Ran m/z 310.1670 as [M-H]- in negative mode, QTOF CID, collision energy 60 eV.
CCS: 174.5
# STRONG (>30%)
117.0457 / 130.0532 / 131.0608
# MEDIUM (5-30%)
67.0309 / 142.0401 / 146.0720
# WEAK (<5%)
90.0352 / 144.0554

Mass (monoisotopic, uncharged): 311.1746
What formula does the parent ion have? C17H20N5O-
Interpreted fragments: 146.0720 C8H8N3-, 131.0608 C8H7N2-, 130.0532 C8H6N2-, 117.0457 C7H5N2-, 67.0309 C3H3N2-
Give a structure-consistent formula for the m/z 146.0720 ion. C8H8N3-
Loss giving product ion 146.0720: C9H12N2O
From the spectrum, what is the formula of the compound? C17H21N5O
Calculate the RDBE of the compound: 10
Does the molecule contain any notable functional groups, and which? alcohol, secondary amine, benzene ring, pyrazole
SMILES: OC1CC(Cn2cccn2)CC1NCc1cccc2cn[nH]c12
